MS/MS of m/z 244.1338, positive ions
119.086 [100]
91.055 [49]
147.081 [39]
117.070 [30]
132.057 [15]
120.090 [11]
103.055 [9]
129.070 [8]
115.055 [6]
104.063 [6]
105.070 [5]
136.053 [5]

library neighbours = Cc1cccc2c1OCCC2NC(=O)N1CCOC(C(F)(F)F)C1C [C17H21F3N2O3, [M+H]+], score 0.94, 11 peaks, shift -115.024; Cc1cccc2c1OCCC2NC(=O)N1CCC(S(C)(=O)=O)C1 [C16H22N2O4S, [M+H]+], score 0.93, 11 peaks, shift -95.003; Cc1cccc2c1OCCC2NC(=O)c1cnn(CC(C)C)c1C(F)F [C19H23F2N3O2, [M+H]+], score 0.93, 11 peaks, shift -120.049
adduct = [M+H-NH3]+
formula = C15H20N2O2
fragments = 147.081 C10H11O+, 132.057 C9H8O+, 119.086 C9H11+, 117.070 C9H9+, 91.055 C7H7+
rdbe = 7
groups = amide; primary amine; benzene ring
smiles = Cc1cccc2c1CC(NC(=O)C1CC(N)C1)CO2
instrument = Bruker timsTOF Pro 2
collision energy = 40 eV
ccs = 157.5
